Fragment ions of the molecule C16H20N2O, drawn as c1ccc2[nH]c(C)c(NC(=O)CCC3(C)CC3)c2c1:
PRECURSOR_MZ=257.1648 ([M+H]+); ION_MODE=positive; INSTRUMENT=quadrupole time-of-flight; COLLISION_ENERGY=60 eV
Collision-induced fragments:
145.0766 (48), 132.0686 (461), 130.0656 (999), 128.0499 (81), 120.0814 (45), 104.0513 (143), 103.0544 (399), 102.0464 (27), 77.0387 (281)
